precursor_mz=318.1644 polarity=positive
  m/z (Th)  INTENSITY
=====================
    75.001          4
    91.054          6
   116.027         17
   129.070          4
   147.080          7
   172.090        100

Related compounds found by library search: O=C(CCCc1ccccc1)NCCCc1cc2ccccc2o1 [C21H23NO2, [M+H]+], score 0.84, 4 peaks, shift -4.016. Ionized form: [M+H]+. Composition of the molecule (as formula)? C17H23N3OS. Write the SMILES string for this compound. CC(C)(C)Cc1nnc(NC(=O)CCCc2ccccc2)s1. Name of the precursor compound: N-[5-(2,2-dimethylpropyl)-1,3,4-thiadiazol-2-yl]-4-phenylbutanamide. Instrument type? Orbitrap ID-X. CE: NCE 45.
